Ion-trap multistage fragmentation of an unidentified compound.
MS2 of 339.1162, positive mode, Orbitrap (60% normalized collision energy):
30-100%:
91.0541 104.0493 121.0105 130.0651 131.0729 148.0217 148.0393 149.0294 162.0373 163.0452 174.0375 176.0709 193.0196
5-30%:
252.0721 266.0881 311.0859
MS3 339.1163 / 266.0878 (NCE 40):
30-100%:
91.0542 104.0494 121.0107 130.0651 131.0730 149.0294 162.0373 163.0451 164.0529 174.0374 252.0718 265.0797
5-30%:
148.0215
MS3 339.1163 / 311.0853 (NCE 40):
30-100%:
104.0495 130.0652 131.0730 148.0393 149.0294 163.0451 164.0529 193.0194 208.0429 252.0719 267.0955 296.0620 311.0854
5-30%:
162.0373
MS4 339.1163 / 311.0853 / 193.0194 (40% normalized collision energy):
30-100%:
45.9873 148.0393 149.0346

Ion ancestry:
C19H19N2O2S+, minus C3H5O2 gives C16H14N2S+
C19H19N2O2S+, minus C2H4 gives C17H15N2O2S+
How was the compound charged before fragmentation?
[M+H]+
Based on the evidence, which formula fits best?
C19H18N2O2S
What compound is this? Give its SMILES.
CCOC(=O)c1ccc(N(C)c2csc(-c3ccccc3)n2)cc1
Which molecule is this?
Neuropathiazol
